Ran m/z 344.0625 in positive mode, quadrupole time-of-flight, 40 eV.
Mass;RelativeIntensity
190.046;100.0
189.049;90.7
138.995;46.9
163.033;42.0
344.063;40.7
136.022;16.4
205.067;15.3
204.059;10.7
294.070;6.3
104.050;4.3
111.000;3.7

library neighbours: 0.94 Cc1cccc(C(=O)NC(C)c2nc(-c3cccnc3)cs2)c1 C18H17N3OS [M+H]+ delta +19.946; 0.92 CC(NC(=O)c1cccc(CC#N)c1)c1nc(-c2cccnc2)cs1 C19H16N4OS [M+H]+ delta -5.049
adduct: [M+H]+
formula: C17H14ClN3OS
smiles: CC(NC(=O)c1ccccc1Cl)c1nc(-c2cccnc2)cs1
